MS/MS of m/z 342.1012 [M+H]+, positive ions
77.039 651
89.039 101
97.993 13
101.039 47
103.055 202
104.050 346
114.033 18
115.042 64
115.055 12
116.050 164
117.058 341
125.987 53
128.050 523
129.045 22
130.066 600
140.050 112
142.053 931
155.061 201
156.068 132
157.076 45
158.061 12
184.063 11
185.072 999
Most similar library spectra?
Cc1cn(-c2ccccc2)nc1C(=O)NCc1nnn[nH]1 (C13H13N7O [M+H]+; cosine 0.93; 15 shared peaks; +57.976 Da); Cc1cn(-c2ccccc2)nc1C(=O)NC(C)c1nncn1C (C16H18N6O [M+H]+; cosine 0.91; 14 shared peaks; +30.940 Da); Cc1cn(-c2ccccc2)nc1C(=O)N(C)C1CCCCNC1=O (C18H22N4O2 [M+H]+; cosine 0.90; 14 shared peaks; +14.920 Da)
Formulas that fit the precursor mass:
C12H21Cl2F4NO (+0.9 ppm), C18H16ClN3O2 (+2.4 ppm), C11H10F3N9O (-6.2 ppm); 79 CHNOPSFCl formulas within 10 ppm
Chemical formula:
C18H16ClN3O2
What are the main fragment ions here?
185.072 C11H9N2O+; 156.068 C10H8N2+; 155.061 C10H7N2+; 142.053 C9H6N2+; 140.050 C10H6N+; 128.050 C9H6N+; 104.050 C7H6N+; 77.039 C6H5+
Molecular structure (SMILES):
COc1ccc(Cl)c(NC(=O)c2nn(-c3ccccc3)cc2C)c1
Instrument:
Bruker timsTOF Pro 2
CE:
60 eV
CCS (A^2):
181.0
